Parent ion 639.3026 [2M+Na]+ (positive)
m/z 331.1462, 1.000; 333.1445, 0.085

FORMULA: C16H24N2O2S
INSTRUMENT: Bruker timsTOF Pro 2
COLLISION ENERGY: 60 eV
CCS: 261.4
